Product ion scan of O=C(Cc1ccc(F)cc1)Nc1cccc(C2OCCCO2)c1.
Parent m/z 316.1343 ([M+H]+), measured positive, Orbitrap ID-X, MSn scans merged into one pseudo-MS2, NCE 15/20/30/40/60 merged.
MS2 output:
51.023  115 C4H3+;
57.013  61;
77.038  121 C6H5+;
79.054  38 C6H7+;
83.029  139;
94.065  750 C6H8N+;
95.049  82 C6H7O+;
106.065  62 C7H8N+;
109.045  785 C7H6F+;
122.060  112 C7H8NO+;
179.086  33;
194.096  45 C14H12N+;
199.092  36;
214.103  115 C14H13FN+;
222.091  73 C15H12NO+;
230.098  104 C14H13FNO+;
242.097  402 C15H13FNO+;
258.092  999 C15H13FNO2+;
260.108  66 C15H15FNO2+;
316.134  75 C18H19FNO3+
